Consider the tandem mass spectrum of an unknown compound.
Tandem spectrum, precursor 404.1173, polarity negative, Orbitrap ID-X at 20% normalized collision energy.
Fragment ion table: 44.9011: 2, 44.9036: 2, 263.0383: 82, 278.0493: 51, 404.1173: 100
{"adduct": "[M-H]-", "neutral_mass": "405.1246", "precursor_ion": "C20H22NO6S-", "fragments": "278.0493 C13H12NO4S-; 263.0383 C13H11O4S-", "formula": "C20H23NO6S", "rdbe": "10", "groups": "carboxylic acid, methoxy, sulfonamide, benzene ring", "smiles": "COc1ccccc1Oc1ccc(S(=O)(=O)NC2(C(=O)O)CCCCC2)cc1"}
